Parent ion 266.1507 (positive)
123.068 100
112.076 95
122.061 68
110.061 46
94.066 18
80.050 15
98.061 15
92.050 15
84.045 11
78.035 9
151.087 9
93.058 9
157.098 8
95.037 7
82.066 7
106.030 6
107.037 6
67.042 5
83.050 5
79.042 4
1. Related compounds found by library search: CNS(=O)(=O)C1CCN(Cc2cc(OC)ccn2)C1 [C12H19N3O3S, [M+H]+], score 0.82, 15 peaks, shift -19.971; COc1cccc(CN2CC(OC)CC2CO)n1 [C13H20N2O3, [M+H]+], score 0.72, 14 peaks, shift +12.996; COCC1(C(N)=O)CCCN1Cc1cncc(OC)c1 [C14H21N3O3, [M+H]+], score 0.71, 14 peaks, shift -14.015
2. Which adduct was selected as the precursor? [M+H]+
3. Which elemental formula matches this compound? C13H19N3O3
4. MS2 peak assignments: 123.068 C7H9NO+; 122.061 C7H8NO+; 112.076 C6H10NO+; 110.061 C6H8NO+; 94.066 C6H8N+
5. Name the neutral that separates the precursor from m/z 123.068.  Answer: C6H11N2O2
6. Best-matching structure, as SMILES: COc1ccnc(CN2CCC(O)(C(N)=O)CC2)c1
7. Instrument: Bruker timsTOF Pro 2
8. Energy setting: 60 eV
9. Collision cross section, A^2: 158.8
